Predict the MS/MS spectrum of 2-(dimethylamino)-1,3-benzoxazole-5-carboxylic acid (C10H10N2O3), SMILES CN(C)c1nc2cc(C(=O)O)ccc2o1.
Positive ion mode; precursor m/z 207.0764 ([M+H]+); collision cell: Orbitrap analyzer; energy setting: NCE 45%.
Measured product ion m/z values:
65.0384:11; 93.0334:4; 119.0364:4 <C7H5NO+>; 120.0443:5 <C7H6NO+>; 133.0522:4; 148.0631:20 <C8H8N2O+>; 161.0709:25 <C9H9N2O+>; 162.0788:4 <C9H10N2O+>; 163.0264:7 <C8H5NO3+>; 163.0866:16 <C9H11N2O+>; 164.0343:26 <C8H6NO3+>; 179.0817:4 <C9H11N2O2+>; 191.0453:20 <C9H7N2O3+>; 192.0530:99 <C9H8N2O3+>; 205.0607:3; 207.0766:100 <C10H11N2O3+>
